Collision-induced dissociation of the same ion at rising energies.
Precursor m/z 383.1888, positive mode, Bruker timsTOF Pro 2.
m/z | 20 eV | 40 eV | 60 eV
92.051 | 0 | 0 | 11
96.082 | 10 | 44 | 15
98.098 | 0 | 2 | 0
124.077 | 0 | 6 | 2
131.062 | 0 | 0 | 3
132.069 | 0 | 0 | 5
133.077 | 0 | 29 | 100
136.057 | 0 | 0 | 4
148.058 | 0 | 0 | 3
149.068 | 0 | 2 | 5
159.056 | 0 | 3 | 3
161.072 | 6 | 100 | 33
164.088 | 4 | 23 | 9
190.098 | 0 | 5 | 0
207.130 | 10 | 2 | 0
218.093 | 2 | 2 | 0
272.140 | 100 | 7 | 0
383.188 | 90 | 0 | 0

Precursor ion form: [M+H]+
What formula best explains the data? C21H23FN4O2
Structural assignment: O=C1CN(C(=O)CN2CCC(Nc3ccc(F)cc3)CC2)c2ccccc2N1
Compound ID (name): 4-(2-{4-[(4-fluorophenyl)amino]piperidin-1-yl}acetyl)-1,2,3,4-tetrahydroquinoxalin-2-one
